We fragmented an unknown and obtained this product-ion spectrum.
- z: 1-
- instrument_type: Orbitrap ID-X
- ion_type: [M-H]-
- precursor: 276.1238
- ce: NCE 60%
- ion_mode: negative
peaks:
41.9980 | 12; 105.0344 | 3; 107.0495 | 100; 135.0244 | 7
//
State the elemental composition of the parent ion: C15H18NO4-. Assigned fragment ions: 107.0495 C7H7O-; 105.0344 C7H5O-; 41.9980 CNO-. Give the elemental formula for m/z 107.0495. C7H7O-. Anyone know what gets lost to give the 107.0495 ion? C8H11NO3. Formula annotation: C15H19NO4. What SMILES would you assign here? O(Cc1ccccc1)C(=O)N1CC(C(=O)O)CCC1C.
